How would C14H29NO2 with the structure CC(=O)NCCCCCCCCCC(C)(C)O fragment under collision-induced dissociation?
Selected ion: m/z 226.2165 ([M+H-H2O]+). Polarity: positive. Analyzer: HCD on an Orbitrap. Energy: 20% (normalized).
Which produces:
55.0542 40 "C4H7+"
57.0699 35 "C4H9+"
60.0443 180 "C2H6NO+"
69.0698 151 "C5H9+"
71.0854 30 "C5H11+"
72.0443 239 "C3H6NO+"
83.0854 113 "C6H11+"
85.1011 27 "C6H13+"
97.1011 137 "C7H13+"
111.1168 105 "C8H15+"
128.1434 41 "C8H18N+"
142.1227 23 "C8H16NO+"
156.1385 29 "C9H18NO+"
170.1543 36 "C10H20NO+"
184.2063 1000 "C12H26N+"
226.2170 459 "C14H28NO+"
